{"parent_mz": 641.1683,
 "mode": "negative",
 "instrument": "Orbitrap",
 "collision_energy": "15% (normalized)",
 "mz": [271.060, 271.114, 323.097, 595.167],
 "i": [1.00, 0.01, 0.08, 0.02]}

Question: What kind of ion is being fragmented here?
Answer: [M+HCOO]-
Question: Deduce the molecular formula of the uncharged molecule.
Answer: C27H32O15
Question: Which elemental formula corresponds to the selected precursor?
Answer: C28H33O17-
Question: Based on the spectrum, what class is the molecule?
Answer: Organoheterocyclic compounds > Naphthopyrans
Question: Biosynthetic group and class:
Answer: Polyketides > Xanthones
Question: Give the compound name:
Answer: Isorubrofusarin-6-O-|A-gentiobioside
Question: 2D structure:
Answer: COc1cc(OC2OC(COC3OC(CO)C(O)C(O)C3O)C(O)C(O)C2O)c2c(c1)cc(O)c1c(=O)cc(C)oc12
Question: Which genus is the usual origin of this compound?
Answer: Senna
